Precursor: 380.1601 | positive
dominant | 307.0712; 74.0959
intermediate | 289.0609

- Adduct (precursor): [M+H]+
- Calculate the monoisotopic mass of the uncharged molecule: 379.1532
- Candidate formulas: C21H21N3O4 (-1.0 ppm), C16H30ClN3OS2 (+2.5 ppm), C16H24F3N3O2S (-3.5 ppm); 43 CHNOPSFCl formulas within 5 ppm
- Suggest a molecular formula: C21H21N3O4
- Observed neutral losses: C4H11N (diethylamine) to 307.0712
- Write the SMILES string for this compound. CCN(CC)C(=O)c1ccccc1NC(=O)CN1C(=O)c2ccccc2C1=O
- Which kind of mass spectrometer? Orbitrap ID-X
- Energy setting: 20% (normalized)
